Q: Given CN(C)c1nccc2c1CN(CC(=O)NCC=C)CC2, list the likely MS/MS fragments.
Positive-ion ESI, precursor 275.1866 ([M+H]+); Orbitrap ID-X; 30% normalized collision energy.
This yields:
Ion m/z	RelativeIntensity (%)	assignment
70.0649	10	C4H8N+
127.0864	10	C6H11N2O+
149.1072	45	C9H13N2+
151.1228	9	C9H15N2+
161.1072	23	C10H13N2+
163.1229	7	C10H15N2+
190.1338	100	C11H16N3+
204.1133	54	C11H14N3O+
275.1868	43	C15H23N4O+
